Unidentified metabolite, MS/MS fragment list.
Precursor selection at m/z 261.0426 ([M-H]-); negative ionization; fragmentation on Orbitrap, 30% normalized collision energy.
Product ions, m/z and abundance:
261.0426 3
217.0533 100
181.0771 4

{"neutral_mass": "262.0509", "precursor_ion": "C13H10ClN2O2-", "fragments": "217.0533 C12H10ClN2-; 181.0771 C12H9N2-", "neutral_losses": "CO2 (carbon dioxide) to 217.0533", "formula": "C13H11ClN2O2", "rdbe": "9", "class": "Pyridinecarboxylic acids and derivatives", "groups": "carboxylic acid, aniline nitrogen, benzene ring, pyridine, aryl chloride", "smiles": "Cc1c(Cl)cccc1Nc1ncccc1C(=O)O", "name": "Clonixin"}
